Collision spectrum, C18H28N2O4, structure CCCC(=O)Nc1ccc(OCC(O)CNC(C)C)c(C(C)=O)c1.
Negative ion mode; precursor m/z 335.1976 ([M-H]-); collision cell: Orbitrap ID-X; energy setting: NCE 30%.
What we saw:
dominant [> 30 %]: m/z 176.035 [C9H6NO3-], 219.090 [C12H13NO3-]
intermediate [5–30 %]: m/z 175.077 [C11H11O2-]
minor [≤ 5 %]: m/z 335.198 [C18H27N2O4-]
